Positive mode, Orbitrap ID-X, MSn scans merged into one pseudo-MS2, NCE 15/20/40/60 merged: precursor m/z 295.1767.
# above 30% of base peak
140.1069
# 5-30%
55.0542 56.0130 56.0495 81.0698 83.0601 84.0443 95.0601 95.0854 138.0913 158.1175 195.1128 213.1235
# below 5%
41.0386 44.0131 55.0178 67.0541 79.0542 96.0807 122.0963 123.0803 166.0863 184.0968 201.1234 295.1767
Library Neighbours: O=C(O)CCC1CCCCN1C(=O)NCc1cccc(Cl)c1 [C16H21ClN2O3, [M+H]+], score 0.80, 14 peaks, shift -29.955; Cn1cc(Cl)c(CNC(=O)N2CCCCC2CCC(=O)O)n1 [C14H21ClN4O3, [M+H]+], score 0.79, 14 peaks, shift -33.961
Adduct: [M+H]+
Formula: C14H22N4O3
Rdbe: 6
Smiles: Cc1[nH]ncc1CNC(=O)N1CCCCC1CCC(=O)O
